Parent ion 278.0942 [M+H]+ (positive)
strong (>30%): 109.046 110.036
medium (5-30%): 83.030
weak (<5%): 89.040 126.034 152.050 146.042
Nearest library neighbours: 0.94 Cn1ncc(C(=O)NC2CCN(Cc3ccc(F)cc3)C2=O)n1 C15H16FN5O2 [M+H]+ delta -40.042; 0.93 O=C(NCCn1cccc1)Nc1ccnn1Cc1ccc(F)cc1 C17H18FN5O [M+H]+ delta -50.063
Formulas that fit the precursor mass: C13H12FN3O3 (+2.4 ppm), C10H19ClF3NS (-3.5 ppm), C21H11N (-8.0 ppm), C6H17F2N5OS2 (+9.6 ppm); 33 CHNOPSFCl formulas within 10 ppm
State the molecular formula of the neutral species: C13H12FN3O3
Precursor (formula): C13H13FN3O3+
Is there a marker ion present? 109.046 = fluorobenzyl
Best-matching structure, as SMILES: COC(=O)c1n[nH]cc1NC(=O)Cc1cccc(F)c1
Which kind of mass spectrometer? Bruker timsTOF Pro 2
Energy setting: 60 eV
